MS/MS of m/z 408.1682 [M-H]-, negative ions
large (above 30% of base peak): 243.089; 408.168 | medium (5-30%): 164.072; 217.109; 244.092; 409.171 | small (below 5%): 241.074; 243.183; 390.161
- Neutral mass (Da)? 409.1750
- Which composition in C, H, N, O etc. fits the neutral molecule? C21H23N5O4
- Interpreted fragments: 243.089 C12H11N4O2-; 217.109 C11H13N4O-; 164.072 C9H10NO2-
- functional_groups: ester; amide; methoxy; benzene ring; pyrazole; pyrimidine
- Connectivity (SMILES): O=C(CCc1c(C)nc2c(C(N)=O)cnn2c1C)Nc1cc(C(=O)OC)ccc1C
- Instrument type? Bruker timsTOF Pro 2
- Energy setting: 20 eV
- CCS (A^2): 202.7
